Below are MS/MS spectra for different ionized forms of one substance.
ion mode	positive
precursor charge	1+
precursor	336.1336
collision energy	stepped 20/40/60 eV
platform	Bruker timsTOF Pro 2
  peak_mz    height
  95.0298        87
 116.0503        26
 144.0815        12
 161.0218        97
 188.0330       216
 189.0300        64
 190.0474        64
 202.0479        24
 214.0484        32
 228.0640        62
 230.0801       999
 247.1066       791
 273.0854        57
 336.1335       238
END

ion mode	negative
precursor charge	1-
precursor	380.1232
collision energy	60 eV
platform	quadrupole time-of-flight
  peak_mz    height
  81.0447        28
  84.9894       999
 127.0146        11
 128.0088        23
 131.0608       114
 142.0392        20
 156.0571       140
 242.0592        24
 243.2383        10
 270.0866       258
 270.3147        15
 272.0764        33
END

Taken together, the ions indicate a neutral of 335.1263 from 336.1336 as [M+H]+, 335.1250 from 380.1232 as [M+HCOO]-.
- Formula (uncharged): C14H17F4N3O2
- Write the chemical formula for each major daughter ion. from the [M+HCOO]- precursor, 84.9894 CF3O-
- Proposed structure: O=C(NCCF)NC1CCN(c2cccc(OC(F)(F)F)c2)C1
